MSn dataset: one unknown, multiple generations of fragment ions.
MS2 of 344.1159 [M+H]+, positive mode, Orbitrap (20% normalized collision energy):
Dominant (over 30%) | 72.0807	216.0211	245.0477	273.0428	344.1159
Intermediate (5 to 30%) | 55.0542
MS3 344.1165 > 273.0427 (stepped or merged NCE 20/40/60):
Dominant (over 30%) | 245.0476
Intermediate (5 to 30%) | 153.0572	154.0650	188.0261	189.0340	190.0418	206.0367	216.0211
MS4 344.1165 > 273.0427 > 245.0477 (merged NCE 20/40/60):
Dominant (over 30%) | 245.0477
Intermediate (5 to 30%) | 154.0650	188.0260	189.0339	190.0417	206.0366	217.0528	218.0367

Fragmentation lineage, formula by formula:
C18H19ClN3O2+ -(C4H9N)-> C14H10ClN2O2+ -(CO)-> C13H10ClN2O+
Question: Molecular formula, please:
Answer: C18H18ClN3O2
Question: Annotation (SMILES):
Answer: O=C(CNC(=O)c1cncc(-c2ccc(Cl)cc2)c1)NCC1CC1
